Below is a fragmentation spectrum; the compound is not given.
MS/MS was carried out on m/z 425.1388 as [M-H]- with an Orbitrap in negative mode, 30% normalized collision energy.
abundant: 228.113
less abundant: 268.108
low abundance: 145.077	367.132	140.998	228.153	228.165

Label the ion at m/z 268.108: C15H14N3O2-. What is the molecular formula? C22H23ClN4O3. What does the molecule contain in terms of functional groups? amide; methoxy; aniline nitrogen; benzene ring; pyrimidine; aryl chloride. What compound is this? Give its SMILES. COc1ccc(NC(=O)Cn2c(Nc3cc(C)cc(C)c3)nc(C)cc2=O)cc1Cl.
